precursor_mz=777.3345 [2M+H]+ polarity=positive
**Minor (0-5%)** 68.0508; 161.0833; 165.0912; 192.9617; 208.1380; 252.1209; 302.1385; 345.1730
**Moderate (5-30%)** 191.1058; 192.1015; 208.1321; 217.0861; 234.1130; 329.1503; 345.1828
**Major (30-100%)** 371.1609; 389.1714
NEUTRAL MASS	388.1634
FORMULA	C20H24N2O6
FRAGMENTS	389.1714 C20H25N2O6+; 371.1609 C20H23N2O5+; 345.1828 C19H25N2O4+; 329.1503 C18H21N2O4+; 234.1130 C13H16NO3+; 217.0861 C13H13O3+; 208.1321 C12H18NO2+; 192.1015 C11H14NO2+
SMILES	C1Cc2cc(OC)c(OC)cc2C(CC(=O)O)N1C(=O)Cc1c(C)noc1C
INSTRUMENT	Bruker timsTOF Pro 2
COLLISION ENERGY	stepped 20/40/60 eV
CCS	281.6
